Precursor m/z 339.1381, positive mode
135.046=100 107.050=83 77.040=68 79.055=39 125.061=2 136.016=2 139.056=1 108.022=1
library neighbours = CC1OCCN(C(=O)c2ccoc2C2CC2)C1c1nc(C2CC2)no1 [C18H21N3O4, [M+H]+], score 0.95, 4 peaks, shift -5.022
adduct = [M+H]+
candidate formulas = C11H17F3N6O3 (-1.8 ppm), C16H22N2O4S (+2.4 ppm), C11H20F2N6O2S (-8.4 ppm), C12H15F5N6 (+8.8 ppm); 68 CHNOPSFCl formulas within 10 ppm
formula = C16H22N2O4S
precursor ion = C16H23N2O4S+
fragments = 135.046 C8H7O2+, 107.050 C7H7O+, 79.055 C6H7+, 77.040 C6H5+
smiles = c1(C)ccc(C(=O)N2CCCC(N3CCCS3(=O)=O)C2)cc1O
instrument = Bruker timsTOF Pro 2
collision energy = 60 eV
ccs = 175.5
